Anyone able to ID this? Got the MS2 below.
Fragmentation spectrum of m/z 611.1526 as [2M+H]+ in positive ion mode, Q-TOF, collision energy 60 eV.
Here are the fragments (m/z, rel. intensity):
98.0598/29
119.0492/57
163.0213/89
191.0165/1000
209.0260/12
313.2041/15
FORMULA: C15H15NO4S
SMILES: Cc1ccc(-c2ccc(C(=O)OCC3CCC(=O)N3)s2)o1
NAME: (5-oxopyrrolidin-2-yl)methyl 5-(5-methylfuran-2-yl)thiophene-2-carboxylate
